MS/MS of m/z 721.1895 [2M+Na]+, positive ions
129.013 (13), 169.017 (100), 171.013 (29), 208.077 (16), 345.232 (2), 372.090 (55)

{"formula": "C17H17ClFN3O2", "fragments": "208.077 C11H11FNO2+, 169.017 C7H6ClN2O+", "smiles": "O=C(NCc1ccc(Cl)cn1)N1CCOC(c2cccc(F)c2)C1", "name": "N-[(5-chloropyridin-2-yl)methyl]-2-(3-fluorophenyl)morpholine-4-carboxamide", "instrument": "Bruker timsTOF Pro 2", "collision_energy": "60 eV", "ccs": "246.5"}
